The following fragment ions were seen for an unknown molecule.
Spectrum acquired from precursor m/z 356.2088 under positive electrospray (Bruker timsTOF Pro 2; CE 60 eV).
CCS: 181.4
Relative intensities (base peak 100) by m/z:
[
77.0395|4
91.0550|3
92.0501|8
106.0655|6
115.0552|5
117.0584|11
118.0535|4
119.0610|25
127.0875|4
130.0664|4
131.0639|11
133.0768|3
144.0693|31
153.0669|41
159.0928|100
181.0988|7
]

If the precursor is [M+H]+, then M = 356.2088 - 1.0073 = 355.2015 Da.
formula_candidates=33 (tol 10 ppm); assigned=C19H25N5O2; error=+2.0 ppm; rdbe=10
How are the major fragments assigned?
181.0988 C9H13N2O2+, loss of C10H13N3
159.0928 C10H11N2+, loss of C9H15N3O2
153.0669 C7H9N2O2+, loss of C12H17N3
144.0693 C9H8N2+, loss of C10H18N3O2
119.0610 C7H7N2+, loss of C12H19N3O2
106.0655 C7H8N+, loss of C12H18N4O2
92.0501 C6H6N+, loss of C13H20N4O2
Fragment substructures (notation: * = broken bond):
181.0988 *C(=O)N1CC(NC(=O)C2CCC2)C1
159.0928 *CCc1nn(C)c2ccccc12
144.0693 *Cc1nn(C)c2ccccc12
119.0610 *c1nn(*)c2ccccc12
All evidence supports C19H25N5O2 with the connectivity Cn1nc(CCNC(=O)N2CC(NC(=O)C3CCC3)C2)c2ccccc21.
